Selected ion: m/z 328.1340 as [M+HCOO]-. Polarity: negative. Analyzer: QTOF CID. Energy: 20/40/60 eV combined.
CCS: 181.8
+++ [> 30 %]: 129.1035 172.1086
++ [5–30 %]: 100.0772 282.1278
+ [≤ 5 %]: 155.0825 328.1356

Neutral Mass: 283.1354
Formula: C13H21N3O2S
Precursor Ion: C14H22N3O4S-
Neutral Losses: CH2O2 (formic acid from the adduct) to 282.1278
Smiles: CC(C)C(=O)NCCNC(=O)NCCc1cccs1
